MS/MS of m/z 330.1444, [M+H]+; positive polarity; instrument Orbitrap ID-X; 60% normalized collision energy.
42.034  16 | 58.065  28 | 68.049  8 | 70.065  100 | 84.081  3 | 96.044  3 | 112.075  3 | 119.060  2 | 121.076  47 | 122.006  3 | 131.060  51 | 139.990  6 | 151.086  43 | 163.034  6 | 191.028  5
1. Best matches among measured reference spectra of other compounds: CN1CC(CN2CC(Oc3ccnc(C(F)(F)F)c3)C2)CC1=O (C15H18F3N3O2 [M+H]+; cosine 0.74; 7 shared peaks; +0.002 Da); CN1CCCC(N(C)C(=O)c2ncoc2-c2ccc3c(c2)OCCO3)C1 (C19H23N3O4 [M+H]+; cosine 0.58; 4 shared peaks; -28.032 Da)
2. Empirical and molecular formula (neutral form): C17H19N3O4
3. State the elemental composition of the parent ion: C17H20N3O4+
4. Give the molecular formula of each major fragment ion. 151.086 C8H11N2O+, 131.060 C8H7N2+, 121.076 C7H9N2+
5. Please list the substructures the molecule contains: ester; amide; methoxy; benzene ring; pyrazole
6. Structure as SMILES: COC(=O)c1ccc(C(=O)NCc2nn(C)c3c2COCC3)cc1
